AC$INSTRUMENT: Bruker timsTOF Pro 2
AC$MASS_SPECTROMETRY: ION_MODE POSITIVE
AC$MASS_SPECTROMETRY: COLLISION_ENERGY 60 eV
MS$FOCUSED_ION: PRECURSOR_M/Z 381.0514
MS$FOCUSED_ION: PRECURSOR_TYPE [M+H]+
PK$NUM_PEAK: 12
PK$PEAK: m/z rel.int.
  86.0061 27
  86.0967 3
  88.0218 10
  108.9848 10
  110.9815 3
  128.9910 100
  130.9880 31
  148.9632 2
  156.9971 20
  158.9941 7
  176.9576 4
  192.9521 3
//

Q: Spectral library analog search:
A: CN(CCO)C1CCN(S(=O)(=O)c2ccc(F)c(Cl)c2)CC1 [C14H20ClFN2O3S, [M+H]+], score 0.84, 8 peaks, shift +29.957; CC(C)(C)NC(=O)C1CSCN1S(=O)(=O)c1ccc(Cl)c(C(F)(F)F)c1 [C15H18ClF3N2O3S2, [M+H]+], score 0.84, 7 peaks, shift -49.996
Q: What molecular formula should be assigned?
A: C14H18ClFN2O3S2
Q: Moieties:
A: amide; sulfonamide; thioether; benzene ring; aryl fluoride; aryl chloride
Q: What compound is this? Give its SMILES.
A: CC(C)N(C)C(=O)C1CSCN1S(=O)(=O)c1cc(F)ccc1Cl
